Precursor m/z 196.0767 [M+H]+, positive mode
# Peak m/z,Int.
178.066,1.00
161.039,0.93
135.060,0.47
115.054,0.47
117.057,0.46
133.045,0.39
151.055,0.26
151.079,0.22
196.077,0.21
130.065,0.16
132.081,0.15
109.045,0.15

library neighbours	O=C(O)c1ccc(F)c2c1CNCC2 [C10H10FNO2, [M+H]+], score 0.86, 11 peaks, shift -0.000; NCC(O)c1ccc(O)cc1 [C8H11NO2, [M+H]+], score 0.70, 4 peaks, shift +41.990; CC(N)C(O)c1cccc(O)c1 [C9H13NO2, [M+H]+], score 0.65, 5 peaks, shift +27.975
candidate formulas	C10H10FNO2 (-0.7 ppm), C5H11ClFN5 (+3.7 ppm)
formula	C10H10FNO2
fragments	178.066 C10H9FNO+; 161.039 C10H6FO+; 151.079 C9H10FN+; 151.055 C9H8FO+; 135.060 C9H8F+; 133.045 C9H6F+; 117.057 C8H7N+; 115.054 C9H7+
rdbe	6
smiles	O=C(O)c1cc(F)cc2c1CNCC2
instrument	Orbitrap ID-X
collision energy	NCE 45%
